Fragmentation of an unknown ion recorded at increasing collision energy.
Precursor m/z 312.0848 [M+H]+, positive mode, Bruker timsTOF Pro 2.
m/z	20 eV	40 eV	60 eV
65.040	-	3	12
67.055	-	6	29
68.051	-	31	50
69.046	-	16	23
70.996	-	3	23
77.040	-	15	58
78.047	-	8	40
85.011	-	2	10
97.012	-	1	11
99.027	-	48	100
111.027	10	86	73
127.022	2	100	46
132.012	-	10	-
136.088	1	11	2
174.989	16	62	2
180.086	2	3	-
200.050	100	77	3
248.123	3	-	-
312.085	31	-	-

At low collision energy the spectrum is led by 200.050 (C7H10N3O2S+); at high energy, 99.027 (C5H7S+) takes over.
fragments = 200.050 C7H10N3O2S+; 174.989 C6H7O2S2+; 136.088 C7H10N3+; 111.027 C6H7S+; 99.027 C5H7S+; 97.012 C5H5S+; 69.046 C3H5N2+; 68.051 C4H6N+
formula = C13H17N3O2S2
name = 1-{1-[(3,5-dimethylthiophen-2-yl)sulfonyl]pyrrolidin-3-yl}-1H-pyrazole
smiles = Cc1cc(C)c(S(=O)(=O)N2CCC(n3cccn3)C2)s1
